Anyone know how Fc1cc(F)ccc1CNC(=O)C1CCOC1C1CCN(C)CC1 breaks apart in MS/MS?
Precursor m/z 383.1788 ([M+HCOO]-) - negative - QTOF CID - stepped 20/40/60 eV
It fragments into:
- strong: 337.173, 317.166, 149.028
- medium: 125.040
- weak: 163.124, 120.025, 93.014
Ion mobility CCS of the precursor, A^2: 202.7
